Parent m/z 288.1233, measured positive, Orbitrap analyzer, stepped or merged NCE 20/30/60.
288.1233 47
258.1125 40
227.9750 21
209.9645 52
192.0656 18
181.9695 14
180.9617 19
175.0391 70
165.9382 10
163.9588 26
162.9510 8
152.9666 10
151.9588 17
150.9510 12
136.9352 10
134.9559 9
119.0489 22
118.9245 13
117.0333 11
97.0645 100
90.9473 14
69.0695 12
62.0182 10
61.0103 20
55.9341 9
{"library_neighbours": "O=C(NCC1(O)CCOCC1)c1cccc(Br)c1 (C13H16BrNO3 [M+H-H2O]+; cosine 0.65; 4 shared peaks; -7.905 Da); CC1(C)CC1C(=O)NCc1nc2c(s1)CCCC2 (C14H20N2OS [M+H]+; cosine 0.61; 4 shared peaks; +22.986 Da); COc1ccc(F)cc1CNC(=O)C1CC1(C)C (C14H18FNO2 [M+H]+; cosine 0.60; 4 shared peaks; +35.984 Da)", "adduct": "[M+H-H2O]+", "formula": "C16H19NO5", "precursor_ion": "C16H18NO4+", "fragments": "258.1125 C15H16NO3+; 175.0391 C10H7O3+; 97.0645 C6H9O+", "smiles": "COc1cccc2cc(C(=O)NCC3(O)CCOCC3)oc12"}
